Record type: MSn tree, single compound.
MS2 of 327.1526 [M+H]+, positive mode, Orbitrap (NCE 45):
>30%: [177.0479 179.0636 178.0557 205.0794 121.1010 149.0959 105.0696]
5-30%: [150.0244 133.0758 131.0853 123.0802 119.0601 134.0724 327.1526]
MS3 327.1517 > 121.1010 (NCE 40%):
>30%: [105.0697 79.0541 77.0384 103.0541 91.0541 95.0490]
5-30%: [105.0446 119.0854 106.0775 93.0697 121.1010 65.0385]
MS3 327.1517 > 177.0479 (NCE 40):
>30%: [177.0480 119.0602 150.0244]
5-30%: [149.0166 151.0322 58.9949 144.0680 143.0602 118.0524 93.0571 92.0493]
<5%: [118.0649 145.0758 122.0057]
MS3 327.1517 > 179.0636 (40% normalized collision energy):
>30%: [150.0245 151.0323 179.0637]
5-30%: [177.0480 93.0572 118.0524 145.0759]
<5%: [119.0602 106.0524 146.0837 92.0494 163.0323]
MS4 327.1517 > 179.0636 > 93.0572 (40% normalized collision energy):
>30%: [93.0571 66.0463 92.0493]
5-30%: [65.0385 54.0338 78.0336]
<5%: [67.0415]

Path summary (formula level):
C19H23N2OS+ -(C10H10N2OS)-> C9H13+
C19H23N2OS+ -(C10H14O)-> C9H9N2S+
C19H23N2OS+ -(C10H12O)-> C9H11N2S+
Formula: C19H22N2OS
Smiles: CCn1c(SCCOc2ccc(C)c(C)c2)nc2ccccc21
